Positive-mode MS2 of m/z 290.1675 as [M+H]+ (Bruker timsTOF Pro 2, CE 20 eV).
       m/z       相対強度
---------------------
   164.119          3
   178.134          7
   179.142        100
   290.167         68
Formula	C16H20FN3O
Fragments	178.134 C10H16N3+
Groups	benzene ring; aryl fluoride
Smiles	C(C)(Oc1ccc(F)cc1)c1nnc2n1CC(C)(C)CC2
